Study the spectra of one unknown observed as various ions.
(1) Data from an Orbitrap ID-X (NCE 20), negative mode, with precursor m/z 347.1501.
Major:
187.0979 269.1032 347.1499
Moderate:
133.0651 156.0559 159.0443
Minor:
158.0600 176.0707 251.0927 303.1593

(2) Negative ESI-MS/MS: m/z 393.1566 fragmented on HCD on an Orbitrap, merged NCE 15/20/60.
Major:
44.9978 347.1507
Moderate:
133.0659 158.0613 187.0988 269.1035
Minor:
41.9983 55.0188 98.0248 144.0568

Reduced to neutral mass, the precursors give 348.1574 from 347.1501 as [M-H]-, 348.1584 from 393.1566 as [M+HCOO]-.
Composition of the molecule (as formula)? C20H20N4O2. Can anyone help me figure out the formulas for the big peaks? from the [M+HCOO]- precursor, 347.1507 C20H19N4O2-, 269.1035 C14H13N4O2-, 187.0988 C10H11N4-, 158.0613 C10H8NO-, 133.0659 C9H9O-. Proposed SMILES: Cn1cc(-c2ncccc2CNC(=O)CCC(=O)c2ccccc2)cn1.
